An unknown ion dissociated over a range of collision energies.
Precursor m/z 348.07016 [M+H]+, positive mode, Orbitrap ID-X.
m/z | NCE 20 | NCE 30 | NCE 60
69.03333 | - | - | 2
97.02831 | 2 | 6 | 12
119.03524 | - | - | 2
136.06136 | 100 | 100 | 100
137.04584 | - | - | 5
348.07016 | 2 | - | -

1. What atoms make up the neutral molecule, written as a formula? C10H14N5O7P
2. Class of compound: Purine nucleotides / Purine ribonucleotides
3. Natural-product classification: Carbohydrates / Nucleosides
4. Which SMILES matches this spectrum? Nc1ncnc2c1ncn2C1OC(COP(=O)(O)O)C(O)C1O
5. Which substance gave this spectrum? 5'-adenylic acid
